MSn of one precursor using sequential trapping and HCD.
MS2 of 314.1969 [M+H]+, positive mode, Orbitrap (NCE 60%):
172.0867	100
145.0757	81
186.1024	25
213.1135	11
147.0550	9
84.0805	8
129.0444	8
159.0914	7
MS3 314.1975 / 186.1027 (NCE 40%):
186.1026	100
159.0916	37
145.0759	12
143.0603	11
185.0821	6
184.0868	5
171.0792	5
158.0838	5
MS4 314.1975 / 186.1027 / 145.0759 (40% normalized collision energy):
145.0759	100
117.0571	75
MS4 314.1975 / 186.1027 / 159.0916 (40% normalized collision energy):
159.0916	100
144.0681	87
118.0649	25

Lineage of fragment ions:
C17H24N5O+, minus C6H12N2O gives C11H12N3+, minus C2H3N gives C9H9N2+
C17H24N5O+, minus C6H12N2O gives C11H12N3+, minus CHN gives C10H11N2+
What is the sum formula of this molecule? C17H23N5O. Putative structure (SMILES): CN1CCN(c2nc3ccccc3nc2N2CCOCC2)CC1. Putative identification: 2-(4-methylpiperazin-1-yl)-3-(morpholin-4-yl)quinoxaline.
